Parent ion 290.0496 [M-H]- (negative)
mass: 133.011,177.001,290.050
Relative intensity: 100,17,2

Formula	C14H13NO4S
Fragments	133.011 C8H5S-
Smiles	O=C(O)C1COCCN1C(=O)c1cc2ccccc2s1
Instrument	Bruker timsTOF Pro 2
Collision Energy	stepped 20/40/60 eV
Ccs	229.5
